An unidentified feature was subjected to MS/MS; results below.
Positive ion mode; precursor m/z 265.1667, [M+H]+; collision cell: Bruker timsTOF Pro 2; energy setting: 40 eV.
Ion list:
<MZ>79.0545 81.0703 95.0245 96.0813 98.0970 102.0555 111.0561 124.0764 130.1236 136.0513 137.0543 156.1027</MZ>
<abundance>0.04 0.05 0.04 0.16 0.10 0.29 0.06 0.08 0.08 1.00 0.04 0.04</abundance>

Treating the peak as [M+H]+ leaves a neutral of 265.1667 - 1.0073 = 264.1594 Da.
Within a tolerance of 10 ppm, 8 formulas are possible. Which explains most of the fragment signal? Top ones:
C10H21FN4O3 -1.3 ppm, 94%
C13H20N4O2 +3.0 ppm, 98%
C11H25N2O3P -3.2 ppm, 86%
Best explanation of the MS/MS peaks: C13H20N4O2 (+3.0 ppm, RDBE 6).
Fragment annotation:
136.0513 C6H6N3O+, loss of C7H15NO
130.1236 C7H16NO+, loss of C6H5N3O
124.0764 C7H10NO+, loss of C6H11N3O
111.0561 C5H7N2O+, loss of C8H14N2O
98.0970 C6H12N+, loss of C7H9N3O2
96.0813 C6H10N+, loss of C7H11N3O2
81.0703 C6H9+, loss of C7H12N4O2
Substructure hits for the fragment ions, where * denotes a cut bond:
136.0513 *C(=O)Nc1ccnc(C)n1
130.1236 *N1CCCC(COC)C1
124.0764 *CC1CCCN(C(*)=O)C1
98.0970 *CC1CCCN(*)C1
Best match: COCC1CCCN(C(=O)Nc2ccnc(C)n2)C1 [C13H20N4O2]
